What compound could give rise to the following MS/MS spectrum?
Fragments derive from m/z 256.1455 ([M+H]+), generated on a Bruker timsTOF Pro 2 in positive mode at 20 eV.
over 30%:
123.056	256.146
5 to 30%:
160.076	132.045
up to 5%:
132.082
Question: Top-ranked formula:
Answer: C15H17N3O
Question: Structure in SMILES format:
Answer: Cc1c(C(=O)N2CCCc3ccccc32)cnn1C
